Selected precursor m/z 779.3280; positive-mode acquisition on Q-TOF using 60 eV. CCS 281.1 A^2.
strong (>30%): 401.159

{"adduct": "[2M+Na]+", "formula": "C21H22N4O3"}
